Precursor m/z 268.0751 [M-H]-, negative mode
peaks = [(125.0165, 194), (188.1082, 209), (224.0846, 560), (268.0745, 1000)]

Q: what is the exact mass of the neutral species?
269.0819
Candidate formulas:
C13H16ClNO3 (+1.9 ppm), C11H12FN3O4 (+4.4 ppm), C9H9F2N7O (-4.8 ppm); 25 CHNOPSFCl formulas within 10 ppm
Provide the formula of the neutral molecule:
C13H16ClNO3
Which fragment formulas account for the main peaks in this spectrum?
224.0846 C12H15ClNO-, 188.1082 C12H14NO-, 125.0165 C7H6Cl-
Any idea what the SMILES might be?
Cc1c(Cl)cccc1C(=O)NC(C(=O)O)C(C)C
Instrument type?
Bruker timsTOF Pro 2
Collision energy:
20/40/60 eV combined
Collision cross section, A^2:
164.8
